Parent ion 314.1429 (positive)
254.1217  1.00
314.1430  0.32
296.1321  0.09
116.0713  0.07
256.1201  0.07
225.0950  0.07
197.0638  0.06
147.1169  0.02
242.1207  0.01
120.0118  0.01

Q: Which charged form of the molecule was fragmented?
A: [M+H]+
Q: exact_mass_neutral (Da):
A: 313.1348
Q: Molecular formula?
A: C15H23NO4S
Q: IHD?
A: 5
Q: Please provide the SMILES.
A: O=S(=O)(CCNC(=O)COC)c1ccc(C(C)(C)C)cc1
Q: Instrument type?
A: Bruker timsTOF Pro 2
Q: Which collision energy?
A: 20 eV
Q: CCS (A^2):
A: 178.5
